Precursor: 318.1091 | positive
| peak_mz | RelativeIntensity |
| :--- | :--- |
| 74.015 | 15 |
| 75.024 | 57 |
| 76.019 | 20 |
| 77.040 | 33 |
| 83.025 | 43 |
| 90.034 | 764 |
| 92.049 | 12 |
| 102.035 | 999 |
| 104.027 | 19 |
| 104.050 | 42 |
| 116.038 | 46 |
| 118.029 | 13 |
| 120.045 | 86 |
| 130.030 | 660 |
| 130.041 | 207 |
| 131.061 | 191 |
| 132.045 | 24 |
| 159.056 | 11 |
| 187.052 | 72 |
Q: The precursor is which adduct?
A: [M+H]+
Q: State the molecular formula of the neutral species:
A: C15H15N3O5
Q: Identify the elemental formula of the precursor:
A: C15H16N3O5+
Q: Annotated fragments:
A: 187.052 C10H7N2O2+, 131.061 C8H7N2+, 130.030 C8H4NO+, 120.045 C7H6NO+, 116.038 C7H4N2+, 102.035 C7H4N+, 90.034 C6H4N+, 75.024 C6H3+
Q: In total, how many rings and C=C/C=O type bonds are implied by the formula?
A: 10
Q: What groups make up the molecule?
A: carboxylic acid, amide, benzene ring, morpholine
Q: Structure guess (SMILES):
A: Cc1noc(-c2ccccc2C(=O)N2CCOC(C(=O)O)C2)n1
Q: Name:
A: 4-[2-(3-methyl-1,2,4-oxadiazol-5-yl)benzoyl]morpholine-2-carboxylic acid
Q: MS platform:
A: Bruker timsTOF Pro 2
Q: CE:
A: 60 eV
Q: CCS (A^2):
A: 163.0
